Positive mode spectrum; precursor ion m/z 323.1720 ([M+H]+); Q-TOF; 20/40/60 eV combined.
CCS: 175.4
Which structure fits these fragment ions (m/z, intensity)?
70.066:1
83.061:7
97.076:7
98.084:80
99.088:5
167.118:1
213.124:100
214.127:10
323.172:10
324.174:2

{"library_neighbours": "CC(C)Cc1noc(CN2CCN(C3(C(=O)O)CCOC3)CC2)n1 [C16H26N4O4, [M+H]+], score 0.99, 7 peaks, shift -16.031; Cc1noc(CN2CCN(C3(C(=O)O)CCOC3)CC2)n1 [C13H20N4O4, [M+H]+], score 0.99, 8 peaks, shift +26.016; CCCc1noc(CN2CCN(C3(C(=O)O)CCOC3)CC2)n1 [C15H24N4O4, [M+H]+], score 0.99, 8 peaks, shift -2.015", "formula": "C15H22N4O4", "fragments": "213.124 C10H17N2O3+; 98.084 C5H10N2+; 83.061 C4H7N2+", "rdbe": "7", "smiles": "O=C(O)C1(N2CCN(Cc3nc(C4CC4)no3)CC2)CCOC1", "name": "3-{4-[(3-cyclopropyl-1,2,4-oxadiazol-5-yl)methyl]piperazin-1-yl}oxolane-3-carboxylic acid"}
